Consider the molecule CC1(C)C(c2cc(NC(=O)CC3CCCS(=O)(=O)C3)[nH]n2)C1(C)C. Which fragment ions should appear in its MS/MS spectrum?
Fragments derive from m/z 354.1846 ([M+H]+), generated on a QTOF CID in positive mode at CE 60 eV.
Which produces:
79.055   33; 81.071   79; 96.056   61; 97.064   13; 108.081   22; 110.072   28; 124.088   43; 133.077   21; 138.103   16; 147.048   41
150.103   100; 164.119   15; 165.127   27; 180.150   74; 218.167   15; 246.161   22
